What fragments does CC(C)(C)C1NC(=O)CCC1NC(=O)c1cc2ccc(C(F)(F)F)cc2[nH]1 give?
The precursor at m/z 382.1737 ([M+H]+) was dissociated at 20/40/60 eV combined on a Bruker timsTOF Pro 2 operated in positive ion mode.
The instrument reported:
mz = [83.0606,84.0446,95.0857,98.0604,109.1014,137.0964,154.1233,157.0265,171.1497,184.0375,186.0529,212.0323,229.0586,364.1633,365.1528,382.1745];
intensity = [26,171,28,100,33,22,73,271,92,164,45,999,25,40,31,736];
annotation = ["C4H7N2+","C4H6NO+","C7H11+","C5H8NO+","C8H13+","C9H13O+","C9H16NO+","","C9H19N2O+","C9H5F3N+","C9H7F3N+","C10H5F3NO+","C10H8F3N2O+","C19H21F3N3O+","","C19H23F3N3O2+"]
CCS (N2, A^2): 198.8
